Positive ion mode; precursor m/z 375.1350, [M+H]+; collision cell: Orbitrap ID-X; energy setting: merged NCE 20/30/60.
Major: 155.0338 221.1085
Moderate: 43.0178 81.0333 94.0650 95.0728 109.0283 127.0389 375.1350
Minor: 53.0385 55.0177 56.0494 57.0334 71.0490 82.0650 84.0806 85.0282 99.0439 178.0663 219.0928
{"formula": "C19H19FN2O5", "smiles": "O=c1cc(CO)oc(CN2CCC(c3noc4cc(F)ccc34)CC2)c1O"}
